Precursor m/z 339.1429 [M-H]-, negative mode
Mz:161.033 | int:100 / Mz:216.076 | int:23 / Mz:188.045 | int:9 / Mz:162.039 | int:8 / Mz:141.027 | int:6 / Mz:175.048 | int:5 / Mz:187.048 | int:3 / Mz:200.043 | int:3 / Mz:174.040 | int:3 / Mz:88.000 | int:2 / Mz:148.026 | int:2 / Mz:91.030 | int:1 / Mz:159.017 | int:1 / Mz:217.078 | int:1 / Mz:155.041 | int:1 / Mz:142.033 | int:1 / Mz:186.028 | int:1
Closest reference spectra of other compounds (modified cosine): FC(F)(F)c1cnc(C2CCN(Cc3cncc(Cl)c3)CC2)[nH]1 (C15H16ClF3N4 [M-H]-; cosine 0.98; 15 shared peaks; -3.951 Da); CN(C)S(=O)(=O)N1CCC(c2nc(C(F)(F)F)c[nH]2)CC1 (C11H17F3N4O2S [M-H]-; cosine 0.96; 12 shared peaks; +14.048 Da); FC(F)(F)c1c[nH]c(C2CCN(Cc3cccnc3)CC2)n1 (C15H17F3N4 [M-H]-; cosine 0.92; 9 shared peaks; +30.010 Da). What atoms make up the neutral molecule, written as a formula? C16H19F3N4O. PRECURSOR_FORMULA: C16H18F3N4O-. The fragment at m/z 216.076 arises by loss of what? C7H9NO. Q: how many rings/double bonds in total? 8. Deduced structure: COc1ncccc1CN1CCC(c2nc(C(F)(F)F)c[nH]2)CC1. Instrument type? Bruker timsTOF Pro 2. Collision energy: 60 eV. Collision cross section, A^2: 185.2.
